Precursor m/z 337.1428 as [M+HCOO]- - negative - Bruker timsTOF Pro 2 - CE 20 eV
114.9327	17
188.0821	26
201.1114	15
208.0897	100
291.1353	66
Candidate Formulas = C13H17FN6O (-0.7 ppm), C18H19F3 (+2.4 ppm), C8H20N8O2S (+5.5 ppm), C15H26ClFS (+6.2 ppm), C15H20N2O4 (+7.8 ppm); 25 CHNOPSFCl formulas within 10 ppm
Formula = C13H17FN6O
Neutral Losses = CH2O2 (formic acid from the adduct) to 291.1353
Groups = alcohol, pyrrolidine, pyrimidine, aryl fluoride
Smiles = CCc1ncnc(N2CCC(O)(Cn3ccnn3)C2)c1F
